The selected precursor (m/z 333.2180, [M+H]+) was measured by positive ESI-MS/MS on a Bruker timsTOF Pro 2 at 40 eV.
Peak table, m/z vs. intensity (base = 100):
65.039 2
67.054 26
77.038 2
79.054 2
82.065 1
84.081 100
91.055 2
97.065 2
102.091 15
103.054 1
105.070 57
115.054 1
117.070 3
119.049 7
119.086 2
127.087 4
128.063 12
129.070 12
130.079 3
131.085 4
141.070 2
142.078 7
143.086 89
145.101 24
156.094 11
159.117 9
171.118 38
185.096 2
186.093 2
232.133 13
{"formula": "C19H28N2O3", "rdbe": "7", "smiles": "Cc1ccc(C2(CNC(=O)NCC3(O)CCC3)CCOCC2)cc1"}
